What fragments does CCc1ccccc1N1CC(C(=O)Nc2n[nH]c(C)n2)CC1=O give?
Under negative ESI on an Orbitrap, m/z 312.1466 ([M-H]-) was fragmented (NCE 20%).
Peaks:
large (30-100%) | 179.0575 [C7H7N4O2-] / 312.1472 [C16H18N5O2-]
medium (5-30%) | 97.0518 [C3H5N4-] / 214.0876 [C13H12NO2-]
